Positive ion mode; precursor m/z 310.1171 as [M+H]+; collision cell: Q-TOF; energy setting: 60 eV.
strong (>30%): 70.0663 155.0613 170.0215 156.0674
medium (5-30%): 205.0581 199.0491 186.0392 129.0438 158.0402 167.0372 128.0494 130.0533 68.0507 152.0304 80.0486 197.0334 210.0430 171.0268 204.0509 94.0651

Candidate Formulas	C10H12FN9O2 (+0.1 ppm), C15H14F3N3O (+3.0 ppm), C14H25Cl2NS (+4.4 ppm), C8H11F4N9 (+8.0 ppm), C12H15N5O5 (+8.1 ppm); 38 CHNOPSFCl formulas within 10 ppm
Formula	C15H14F3N3O
Smiles	N#Cc1ccc(NC2CCN(C3CC3)C2=O)cc1C(F)(F)F
